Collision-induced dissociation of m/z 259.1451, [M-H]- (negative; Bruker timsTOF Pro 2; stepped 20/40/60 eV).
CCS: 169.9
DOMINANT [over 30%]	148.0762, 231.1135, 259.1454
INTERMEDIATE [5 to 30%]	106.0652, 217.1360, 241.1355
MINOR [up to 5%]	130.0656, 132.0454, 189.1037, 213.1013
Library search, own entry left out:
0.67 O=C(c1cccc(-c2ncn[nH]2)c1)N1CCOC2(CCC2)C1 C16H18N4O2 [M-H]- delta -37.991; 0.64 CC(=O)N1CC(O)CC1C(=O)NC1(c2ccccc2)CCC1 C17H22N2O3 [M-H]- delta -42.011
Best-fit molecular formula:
C15H20N2O2
Canonical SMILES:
CC(=O)Nc1cccc(C(=O)NC2(C)CCC2)c1C
What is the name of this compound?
3-acetamido-2-methyl-N-(1-methylcyclobutyl)benzamide
